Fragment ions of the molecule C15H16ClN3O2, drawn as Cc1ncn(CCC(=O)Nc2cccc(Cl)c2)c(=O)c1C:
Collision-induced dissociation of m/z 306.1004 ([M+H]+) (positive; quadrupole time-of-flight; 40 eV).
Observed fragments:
#1 125.072/100.0 [C6H9N2O+]
#2 154.006/49.5 [C7H5ClNO+]
#3 126.011/36.1 [C6H5ClN+]
#4 182.037/13.5 [C9H9ClNO+]
#5 111.000/11.5 [C6H4Cl+]
#6 98.061/11.2
#7 179.082/10.5 [C9H11N2O2+]
#8 119.074/6.0 [C8H9N+]
#9 147.068/4.0
Collision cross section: 175.7
